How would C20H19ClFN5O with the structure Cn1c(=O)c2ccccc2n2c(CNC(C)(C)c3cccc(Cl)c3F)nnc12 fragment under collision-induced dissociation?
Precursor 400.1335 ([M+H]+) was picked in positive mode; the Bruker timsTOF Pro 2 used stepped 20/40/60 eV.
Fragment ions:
strong (>30%): 143.007 201.078 [C10H9N4O+] 213.078 [C11H9N4O+] 230.104 [C11H12N5O+]
medium (5-30%): 116.050 144.046 145.042 171.038 [C9H9ClF+] 185.071
weak (<5%): 130.030 132.045 159.056 186.054 400.135 [C20H20ClFN5O+]
CCS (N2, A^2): 188.3
